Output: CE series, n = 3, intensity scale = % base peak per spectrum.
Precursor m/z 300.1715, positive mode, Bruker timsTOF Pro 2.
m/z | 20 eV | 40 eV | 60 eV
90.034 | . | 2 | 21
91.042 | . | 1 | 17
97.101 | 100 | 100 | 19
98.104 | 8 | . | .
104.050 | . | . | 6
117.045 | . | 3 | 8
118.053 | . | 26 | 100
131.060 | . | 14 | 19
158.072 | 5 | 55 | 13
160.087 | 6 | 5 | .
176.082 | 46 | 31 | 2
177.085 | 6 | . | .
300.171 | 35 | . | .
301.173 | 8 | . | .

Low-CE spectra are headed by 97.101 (C7H13+); high-CE spectra are headed by 118.053 (C7H6N2+).
What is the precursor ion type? [M+H]+. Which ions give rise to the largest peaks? 176.082 C9H10N3O+; 158.072 C9H8N3+; 131.060 C8H7N2+; 118.053 C7H6N2+; 97.101 C7H13+; 91.042 C6H5N+; 90.034 C6H4N+. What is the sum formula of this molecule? C17H21N3O2. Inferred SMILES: CCC1(c2nc(-c3ccccc3NC(C)=O)no2)CCCC1. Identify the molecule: N-{2-[5-(1-ethylcyclopentyl)-1,2,4-oxadiazol-3-yl]phenyl}acetamide.
